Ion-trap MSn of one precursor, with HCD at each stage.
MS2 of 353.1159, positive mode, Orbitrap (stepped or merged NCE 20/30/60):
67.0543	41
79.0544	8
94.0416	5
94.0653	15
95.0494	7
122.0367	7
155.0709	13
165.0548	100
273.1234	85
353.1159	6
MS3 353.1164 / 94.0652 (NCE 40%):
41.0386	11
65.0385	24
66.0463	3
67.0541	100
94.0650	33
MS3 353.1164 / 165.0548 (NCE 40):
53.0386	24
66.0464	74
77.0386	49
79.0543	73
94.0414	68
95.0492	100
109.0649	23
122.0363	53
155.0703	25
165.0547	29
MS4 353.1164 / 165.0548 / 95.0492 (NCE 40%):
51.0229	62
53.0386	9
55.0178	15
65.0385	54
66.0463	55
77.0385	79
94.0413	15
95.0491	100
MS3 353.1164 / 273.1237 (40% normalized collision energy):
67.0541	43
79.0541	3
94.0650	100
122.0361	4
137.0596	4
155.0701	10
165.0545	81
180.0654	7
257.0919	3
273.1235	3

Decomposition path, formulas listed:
C16H21N2O5S+, minus CH4O2S gives C15H17N2O3+
- Identify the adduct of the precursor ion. [M+H]+
- MolecularFormula: C16H20N2O5S
- In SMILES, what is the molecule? COc1ccc(-c2nc(C3(S(C)(=O)=O)CCCC3)no2)cc1OC
